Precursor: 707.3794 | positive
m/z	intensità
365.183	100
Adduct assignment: [2M+Na]+. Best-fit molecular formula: C20H26N2O3. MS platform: Bruker timsTOF Pro 2. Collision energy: 20/40/60 eV combined. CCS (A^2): 262.3.
